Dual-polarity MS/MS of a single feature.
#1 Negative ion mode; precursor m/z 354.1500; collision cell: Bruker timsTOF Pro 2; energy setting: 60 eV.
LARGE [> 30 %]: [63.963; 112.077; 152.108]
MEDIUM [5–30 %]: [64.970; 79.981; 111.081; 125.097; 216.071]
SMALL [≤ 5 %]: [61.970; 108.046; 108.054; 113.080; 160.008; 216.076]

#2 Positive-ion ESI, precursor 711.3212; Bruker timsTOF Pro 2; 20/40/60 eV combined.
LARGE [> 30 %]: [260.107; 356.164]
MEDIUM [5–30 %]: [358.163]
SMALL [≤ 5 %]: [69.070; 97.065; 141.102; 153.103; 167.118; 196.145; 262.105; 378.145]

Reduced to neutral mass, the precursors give 355.1573 from 354.1500 as [M-H]-; 355.1570 from 711.3212 as [2M+H]+.
FORMULA: C16H25N3O4S
FRAGMENTS: from the [2M+H]+ precursor, 356.164 C16H26N3O4S+; 97.065 C6H9O+; 69.070 C5H9+
SMILES: CC(C)c1cc(CNS(=O)(=O)C2CN(C(=O)C3CCCC3)C2)on1
